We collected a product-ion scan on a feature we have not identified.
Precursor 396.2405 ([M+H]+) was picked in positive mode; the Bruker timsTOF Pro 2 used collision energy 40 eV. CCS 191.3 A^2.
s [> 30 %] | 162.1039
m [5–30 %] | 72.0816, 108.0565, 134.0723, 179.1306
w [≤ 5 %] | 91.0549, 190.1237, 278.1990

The [M+H]+ assignment implies a neutral mass of 396.2405 - 1.0073 = 395.2332 Da.
Elemental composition C22H29N5O2 (+2.8 ppm, RDBE 11), picked from 38 formulas within 10 ppm.
Top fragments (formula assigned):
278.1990 C14H24N5O+, loss of C8H6O
190.1237 C12H16NO+, loss of C10H14N4O
179.1306 C9H15N4+, loss of C13H15NO2
162.1039 C9H12N3+, loss of C13H18N2O2
134.0723 C7H8N3+, loss of C15H22N2O2
108.0565 C5H6N3+, loss of C17H24N2O2
91.0549 C7H7+, loss of C15H23N5O2; benzyl/tropylium
72.0816 C4H10N+, loss of C18H20N4O2
Substructures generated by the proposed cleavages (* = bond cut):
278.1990 *NC(CCC)C(=O)NC1CCCN(c2ncccn2)C1
190.1237 *C(CCC)NC(=O)Cc1ccccc1
179.1306 *NC1CCCN(c2ncccn2)C1
162.1039 *C1CCCN(c2ncccn2)C1
Hit: 2-(2-phenylacetamido)-N-[1-(pyrimidin-2-yl)piperidin-3-yl]pentanamide, C22H29N5O2, C(=O)(Cc1ccccc1)NC(CCC)C(=O)NC1CCCN(c2ncccn2)C1
